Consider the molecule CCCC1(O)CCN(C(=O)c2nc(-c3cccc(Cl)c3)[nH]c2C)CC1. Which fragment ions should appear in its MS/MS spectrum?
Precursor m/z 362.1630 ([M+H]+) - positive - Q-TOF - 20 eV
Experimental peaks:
248.059 100 C12H11ClN3O+
344.153 65 C19H23ClN3O+
219.032 40 C11H8ClN2O+
236.059 36 C11H11ClN3O+
362.163 23 C19H25ClN3O2+
109.102 14 C8H13+
237.043 10
126.128 8 C8H16N+
67.055 2 C5H7+
